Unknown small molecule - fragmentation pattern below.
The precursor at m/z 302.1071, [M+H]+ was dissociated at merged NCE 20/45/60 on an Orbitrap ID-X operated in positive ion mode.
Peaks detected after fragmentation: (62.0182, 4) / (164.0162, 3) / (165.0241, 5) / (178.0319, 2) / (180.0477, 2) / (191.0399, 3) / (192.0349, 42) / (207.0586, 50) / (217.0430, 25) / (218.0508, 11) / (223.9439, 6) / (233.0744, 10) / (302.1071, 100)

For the [M+H]+ case the neutral comes to 302.1071 - 1.0073 = 301.0998 Da.
Exam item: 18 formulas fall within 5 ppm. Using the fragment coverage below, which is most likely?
C8H14F3N5O4 +0.1 ppm, 89%
C14H15N5OS +0.3 ppm, 96%
C15H21Cl2NO -0.7 ppm, 88%
Final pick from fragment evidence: C14H15N5OS, at +0.3 ppm, RDBE 10.
Assign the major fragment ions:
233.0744 C12H13N2OS+, loss of C2H3N3
217.0430 C11H9N2OS+, loss of C3H7N3
207.0586 C10H11N2OS+, loss of C4H5N3
Suggested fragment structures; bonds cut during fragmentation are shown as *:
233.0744 *C1CN(c2nc3c(OC)ccc(C)c3s2)C1
Our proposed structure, COc1ccc(C)c2sc(N3CC(n4nccn4)C3)nc12, matches the formula C14H15N5OS.
